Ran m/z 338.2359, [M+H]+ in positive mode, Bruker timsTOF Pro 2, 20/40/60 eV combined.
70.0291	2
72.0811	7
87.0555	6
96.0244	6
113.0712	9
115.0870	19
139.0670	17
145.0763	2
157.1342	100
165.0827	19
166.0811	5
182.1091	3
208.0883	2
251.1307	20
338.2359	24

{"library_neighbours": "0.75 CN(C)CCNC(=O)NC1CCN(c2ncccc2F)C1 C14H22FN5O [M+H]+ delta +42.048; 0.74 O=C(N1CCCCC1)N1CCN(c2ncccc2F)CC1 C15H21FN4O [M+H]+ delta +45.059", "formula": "C17H28FN5O", "precursor_ion": "C17H29FN5O+", "fragments": "251.1307 C12H16FN4O+, 165.0827 C9H10FN2+, 157.1342 C8H17N2O+", "name": "N-{2-[ethyl(propan-2-yl)amino]ethyl}-4-(3-fluoropyridin-2-yl)piperazine-1-carboxamide", "smiles": "n1cccc(F)c1N1CCN(C(=O)NCCN(CC)C(C)C)CC1"}
